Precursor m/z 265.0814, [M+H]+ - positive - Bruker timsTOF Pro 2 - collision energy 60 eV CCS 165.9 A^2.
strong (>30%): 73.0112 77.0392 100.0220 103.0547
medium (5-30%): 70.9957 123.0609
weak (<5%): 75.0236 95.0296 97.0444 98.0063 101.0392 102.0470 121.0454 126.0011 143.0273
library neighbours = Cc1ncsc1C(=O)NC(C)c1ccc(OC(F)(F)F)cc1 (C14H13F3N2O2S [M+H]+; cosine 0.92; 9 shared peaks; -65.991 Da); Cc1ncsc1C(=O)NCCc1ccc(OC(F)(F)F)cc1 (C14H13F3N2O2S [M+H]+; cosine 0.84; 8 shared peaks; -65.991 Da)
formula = C13H13FN2OS
fragments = 143.0273 C5H7N2OS+, 126.0011 C5H4NOS+, 123.0609 C8H8F+, 103.0547 C8H7+, 100.0220 C4H6NS+
smiles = Cc1ncsc1C(=O)NC(C)c1ccc(F)cc1
